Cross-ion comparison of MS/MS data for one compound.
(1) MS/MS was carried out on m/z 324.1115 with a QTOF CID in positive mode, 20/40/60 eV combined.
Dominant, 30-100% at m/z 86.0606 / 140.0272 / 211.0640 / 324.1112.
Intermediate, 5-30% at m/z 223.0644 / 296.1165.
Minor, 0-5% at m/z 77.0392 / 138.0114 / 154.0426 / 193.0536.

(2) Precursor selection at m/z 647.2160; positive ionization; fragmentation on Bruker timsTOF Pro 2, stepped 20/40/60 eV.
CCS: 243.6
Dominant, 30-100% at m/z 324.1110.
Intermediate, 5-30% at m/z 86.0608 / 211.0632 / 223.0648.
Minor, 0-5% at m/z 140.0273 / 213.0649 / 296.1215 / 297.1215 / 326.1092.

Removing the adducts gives 323.1042 from 324.1115 as [M+H]+, 323.1044 from 647.2160 as [2M+H]+.
formula	C15H18ClN3O3
fragments	from the [M+H]+ precursor, 296.1165 C14H19ClN3O2+; 223.0644 C11H12ClN2O+; 211.0640 C10H12ClN2O+; 140.0272 C7H7ClN+; 86.0606 C4H8NO+
smiles	O=C(NC1CCN(c2ccccc2Cl)C1=O)C1CNCCO1
